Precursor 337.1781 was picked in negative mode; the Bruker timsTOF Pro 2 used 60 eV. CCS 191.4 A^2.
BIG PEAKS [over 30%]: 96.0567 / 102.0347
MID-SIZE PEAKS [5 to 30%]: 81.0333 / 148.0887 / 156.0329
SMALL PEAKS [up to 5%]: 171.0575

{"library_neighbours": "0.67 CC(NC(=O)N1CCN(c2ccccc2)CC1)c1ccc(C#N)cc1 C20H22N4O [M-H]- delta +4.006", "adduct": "[M-H]-", "formula": "C18H22N6O", "fragments": "102.0347 C7H4N-, 96.0567 C4H6N3-, 81.0333 C5H5O-", "smiles": "CCc1nc2n(n1)CCCC2NC(=O)NC(C)c1cccc(C#N)c1"}
